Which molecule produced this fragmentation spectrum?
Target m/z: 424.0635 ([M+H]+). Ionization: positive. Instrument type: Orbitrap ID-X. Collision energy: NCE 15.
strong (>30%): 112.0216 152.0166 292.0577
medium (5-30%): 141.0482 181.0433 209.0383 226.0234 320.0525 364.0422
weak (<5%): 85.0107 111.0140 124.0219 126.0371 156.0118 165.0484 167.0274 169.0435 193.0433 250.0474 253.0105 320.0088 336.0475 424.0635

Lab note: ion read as [M+H]+, so M = 424.0635 - 1.0073 = 423.0562 Da.
5 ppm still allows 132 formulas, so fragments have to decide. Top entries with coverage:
C15H11F2N7O4S +0.2 ppm, 100%
C13H19ClF4N3O2PS +0.5 ppm, 100%
C11H16F3N3O9S +0.7 ppm, 100%
C17H17N3O6S2 +0.8 ppm, 100%
Fragment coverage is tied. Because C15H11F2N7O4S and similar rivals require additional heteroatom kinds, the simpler C17H17N3O6S2 is chosen (+0.8 ppm; RDBE 11).
Breaking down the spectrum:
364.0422 C15H14N3O4S2+, loss of acetic acid (C2H4O2)
320.0525 C14H14N3O2S2+, loss of C3H4O4
292.0577 C13H14N3OS2+, loss of C4H4O5
181.0433 C8H9N2OS+, loss of C9H9NO5S
165.0484 C8H9N2S+, loss of C9H9NO6S
152.0166 C7H6NOS+, loss of C10H12N2O5S
141.0482 C6H9N2S+, loss of C11H9NO6S
112.0216 C5H6NS+, loss of C12H12N2O6S
Pieces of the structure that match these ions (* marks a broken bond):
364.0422 *CC1=C(C(=O)O)N2C(=O)C(NC(=O)CSc3ccncc3)C2SC1
320.0525 *CC1=C(*)N2C(=O)C(NC(=O)CSc3ccncc3)C2SC1
181.0433 *C(*)NC(=O)CSc1ccncc1
152.0166 *C(=O)CSc1ccncc1
The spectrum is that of cephapirin, C17H17N3O6S2, SMILES CC(=O)OCC1=C(C(=O)O)N2C(=O)C(NC(=O)CSc3ccncc3)C2SC1.
FYI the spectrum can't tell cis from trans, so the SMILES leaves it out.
